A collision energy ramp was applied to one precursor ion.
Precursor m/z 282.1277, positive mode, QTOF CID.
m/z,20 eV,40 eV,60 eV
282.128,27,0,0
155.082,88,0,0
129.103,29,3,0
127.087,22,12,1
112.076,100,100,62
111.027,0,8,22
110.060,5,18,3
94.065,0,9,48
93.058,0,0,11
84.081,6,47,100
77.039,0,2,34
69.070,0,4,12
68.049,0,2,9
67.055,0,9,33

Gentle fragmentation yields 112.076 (C6H10NO+) as the main ion, while stronger fragmentation makes 84.081 (C5H10N+) the main ion.
Adduct: [M+H]+
Formula: C13H19N3O2S
Smiles: NC(=O)C1CCN(C(=O)NCCc2ccsc2)CC1
Name: N1-[2-(thiophen-3-yl)ethyl]piperidine-1,4-dicarboxamide
